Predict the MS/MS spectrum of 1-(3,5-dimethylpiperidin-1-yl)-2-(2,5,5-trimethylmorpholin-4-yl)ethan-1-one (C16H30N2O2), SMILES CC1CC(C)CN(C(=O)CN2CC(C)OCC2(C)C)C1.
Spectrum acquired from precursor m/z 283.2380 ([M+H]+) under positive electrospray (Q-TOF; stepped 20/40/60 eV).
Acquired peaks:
70.065=14%; 72.081=5%; 112.113=4%; 114.129=16%; 126.129=3%; 142.124=53%; 211.181=11%; 283.239=100%
